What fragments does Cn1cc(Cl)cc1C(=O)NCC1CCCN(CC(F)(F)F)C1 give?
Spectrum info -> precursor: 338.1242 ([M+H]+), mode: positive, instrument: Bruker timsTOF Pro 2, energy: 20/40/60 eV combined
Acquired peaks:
strong (>30%): 142.0058 [C6H5ClNO+] 338.1249 [C14H20ClF3N3O+]
medium (5-30%): 78.0343 [C5H4N+] 87.0002 114.0110 [C5H5ClN+] 223.1057
weak (<5%): 126.0530 [C4H7F3N+]
CCS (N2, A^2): 171.6
